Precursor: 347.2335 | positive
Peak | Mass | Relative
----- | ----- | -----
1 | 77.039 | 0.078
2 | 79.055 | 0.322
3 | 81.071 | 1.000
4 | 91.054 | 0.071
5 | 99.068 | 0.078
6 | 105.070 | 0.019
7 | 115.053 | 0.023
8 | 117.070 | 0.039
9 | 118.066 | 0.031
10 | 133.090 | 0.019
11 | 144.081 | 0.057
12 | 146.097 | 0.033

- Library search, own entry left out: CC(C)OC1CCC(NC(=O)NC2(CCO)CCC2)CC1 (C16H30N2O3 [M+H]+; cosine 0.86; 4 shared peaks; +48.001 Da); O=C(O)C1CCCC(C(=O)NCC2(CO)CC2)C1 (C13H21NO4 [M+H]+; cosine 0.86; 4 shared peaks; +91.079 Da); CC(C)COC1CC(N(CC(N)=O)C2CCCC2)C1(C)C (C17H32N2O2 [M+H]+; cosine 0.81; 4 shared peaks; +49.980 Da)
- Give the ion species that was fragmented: [M+H]+
- Possible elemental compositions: C20H30N2O3 (+1.7 ppm), C15H31ClN6O (+4.1 ppm), C13H27FN8O2 (+6.1 ppm), C18H29F3N2O (+8.7 ppm), C25H30O (-9.9 ppm); 20 CHNOPSFCl formulas within 10 ppm
- Which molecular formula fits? C20H30N2O3
- Note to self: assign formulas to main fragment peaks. 146.097 C10H12N+, 144.081 C10H10N+, 117.070 C9H9+, 99.068 C5H9NO+, 91.054 C7H7+, 81.071 C6H9+, 79.055 C6H7+, 77.039 C6H5+
- How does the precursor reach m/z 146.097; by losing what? C10H19NO3
- 2D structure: CN(CC1OCCN(C)C1c1ccccc1)C(=O)C1CCC(O)CC1
- Library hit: 4-hydroxy-N-methyl-N-{[(2S,3S)-4-methyl-3-phenylmorpholin-2-yl]methyl}cyclohexane-1-carboxamide
- Instrument: Bruker timsTOF Pro 2
- Which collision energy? 60 eV
- Collision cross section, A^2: 185.5
